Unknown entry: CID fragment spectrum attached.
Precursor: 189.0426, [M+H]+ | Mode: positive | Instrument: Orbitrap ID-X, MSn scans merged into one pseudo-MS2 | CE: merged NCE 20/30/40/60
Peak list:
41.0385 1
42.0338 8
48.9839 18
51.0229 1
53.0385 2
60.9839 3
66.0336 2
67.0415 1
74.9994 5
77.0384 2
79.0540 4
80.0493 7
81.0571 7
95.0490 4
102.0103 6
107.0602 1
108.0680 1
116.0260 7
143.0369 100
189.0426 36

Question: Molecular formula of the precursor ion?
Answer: C7H10ClN2O2+
Question: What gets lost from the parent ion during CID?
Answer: CH2O2 (formic acid (or H2O + CO)) to 143.0369
Question: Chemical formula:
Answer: C7H9ClN2O2
Question: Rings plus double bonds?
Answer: 4
Question: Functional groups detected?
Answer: carboxylic acid, pyrazole, aryl chloride
Question: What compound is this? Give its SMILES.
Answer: Cc1nn(CC(=O)O)c(C)c1Cl
